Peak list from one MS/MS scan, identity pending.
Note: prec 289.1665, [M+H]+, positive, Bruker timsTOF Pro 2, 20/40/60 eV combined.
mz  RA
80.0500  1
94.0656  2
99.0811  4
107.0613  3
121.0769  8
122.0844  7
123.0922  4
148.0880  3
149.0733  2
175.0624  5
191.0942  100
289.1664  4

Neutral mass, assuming [M+H]+: 289.1665 - 1.0073 = 288.1592 Da.
Of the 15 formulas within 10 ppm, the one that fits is C15H20N4O2 (+2.1 ppm, RDBE 8).
Assigned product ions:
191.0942 C9H11N4O+, loss of C6H10O
175.0624 C8H7N4O+, loss of C7H14O
123.0922 C7H11N2+, loss of C8H10N2O2
122.0844 C7H10N2+, loss of C8H11N2O2
121.0769 C7H9N2+, loss of C8H12N2O2
107.0613 C6H7N2+, loss of C9H14N2O2
99.0811 C6H11O+, loss of C9H10N4O
Likely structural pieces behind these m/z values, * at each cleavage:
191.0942 *c1noc(-c2cncc(N(C)C)c2)n1
123.0922 *c1cncc(N(C)C)c1
122.0844 *c1cncc(N(C)C)c1
121.0769 *c1cncc(N(C)C)c1
Which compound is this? 5-[3-(1-methoxycyclopentyl)-1,2,4-oxadiazol-5-yl]-N,N-dimethylpyridin-3-amine, C15H20N4O2, SMILES COC1(c2noc(-c3cncc(N(C)C)c3)n2)CCCC1.
